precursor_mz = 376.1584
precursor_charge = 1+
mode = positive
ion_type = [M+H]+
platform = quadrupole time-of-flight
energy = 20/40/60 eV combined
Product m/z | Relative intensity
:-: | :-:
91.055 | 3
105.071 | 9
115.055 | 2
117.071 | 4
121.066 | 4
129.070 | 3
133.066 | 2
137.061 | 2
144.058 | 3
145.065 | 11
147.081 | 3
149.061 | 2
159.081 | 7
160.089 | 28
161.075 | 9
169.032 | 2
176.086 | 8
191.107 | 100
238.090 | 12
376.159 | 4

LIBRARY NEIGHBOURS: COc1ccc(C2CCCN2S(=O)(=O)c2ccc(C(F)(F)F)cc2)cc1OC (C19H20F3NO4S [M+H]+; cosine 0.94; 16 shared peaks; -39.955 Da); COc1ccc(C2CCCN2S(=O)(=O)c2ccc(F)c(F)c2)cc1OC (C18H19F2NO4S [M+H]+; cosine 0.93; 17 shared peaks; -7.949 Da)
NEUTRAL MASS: 375.1504
CANDIDATE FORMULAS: C19H23FN3O2P (-0.2 ppm), C20H25NO4S (+1.9 ppm), C10H20F3N7O5 (+8.9 ppm), C16H27FN3O2PS (-9.2 ppm); 82 CHNOPSFCl formulas within 10 ppm
FORMULA: C20H25NO4S
SMILES: COc1ccc(C2CCCN2S(=O)(=O)c2cc(C)ccc2C)cc1OC
NAME: 2-(3,4-dimethoxyphenyl)-1-(2,5-dimethylbenzenesulfonyl)pyrrolidine
